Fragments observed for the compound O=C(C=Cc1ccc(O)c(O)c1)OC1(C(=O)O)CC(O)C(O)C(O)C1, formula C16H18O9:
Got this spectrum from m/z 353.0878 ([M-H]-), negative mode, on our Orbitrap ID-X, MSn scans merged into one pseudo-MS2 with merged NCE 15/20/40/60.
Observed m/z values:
strong [>30%]: m/z 191.0560
medium [5-30%]: m/z 85.0295, 93.0346, 44.9980, 59.0137
weak [<5%]: m/z 87.0087, 127.0400, 43.0188, 353.0884, 135.0450, 41.0031, 109.0296
